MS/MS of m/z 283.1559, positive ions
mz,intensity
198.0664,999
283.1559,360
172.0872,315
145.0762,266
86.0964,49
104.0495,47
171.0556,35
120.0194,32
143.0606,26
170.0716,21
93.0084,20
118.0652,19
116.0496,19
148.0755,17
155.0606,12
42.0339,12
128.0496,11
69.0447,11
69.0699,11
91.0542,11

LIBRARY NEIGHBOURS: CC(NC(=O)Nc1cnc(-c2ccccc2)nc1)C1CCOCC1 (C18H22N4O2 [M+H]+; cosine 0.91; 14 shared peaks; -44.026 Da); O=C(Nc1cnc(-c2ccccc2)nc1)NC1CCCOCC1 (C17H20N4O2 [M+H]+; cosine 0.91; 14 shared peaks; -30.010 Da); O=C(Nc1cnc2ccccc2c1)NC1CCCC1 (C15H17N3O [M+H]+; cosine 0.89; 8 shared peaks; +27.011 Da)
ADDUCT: [M+H]+
NEUTRAL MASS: 282.1481
CANDIDATE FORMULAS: C8H20ClFN8 (+1.0 ppm), C16H18N4O (+2.0 ppm), C16H26S2 (+3.7 ppm), C8H22N6O3S (+4.3 ppm), C15H23ClN2O (-4.5 ppm); 9 CHNOPSFCl formulas within 5 ppm
FORMULA: C16H18N4O
FRAGMENTS: 198.0664 C11H8N3O+; 172.0872 C10H10N3+; 86.0964 C5H12N+
SMILES: CC1(NC(=O)Nc2cnc(-c3ccccc3)nc2)CCC1
INSTRUMENT: Orbitrap ID-X
COLLISION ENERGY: stepped or merged NCE 20/30/60
